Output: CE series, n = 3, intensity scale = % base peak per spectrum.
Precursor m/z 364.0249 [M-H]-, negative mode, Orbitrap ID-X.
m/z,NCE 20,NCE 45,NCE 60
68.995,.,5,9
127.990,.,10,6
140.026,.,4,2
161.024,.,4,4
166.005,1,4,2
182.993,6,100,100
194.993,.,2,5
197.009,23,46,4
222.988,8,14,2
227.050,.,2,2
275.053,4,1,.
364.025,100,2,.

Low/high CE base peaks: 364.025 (C14H11Cl2F3N3O-) / 182.993 (C5H3ClF3N2-).
fragments	197.009 C6H5ClF3N2-, 182.993 C5H3ClF3N2-
formula	C14H12Cl2F3N3O
smiles	Cc1cccc(NC(=O)Cn2nc(C(F)(F)F)c(Cl)c2C)c1Cl
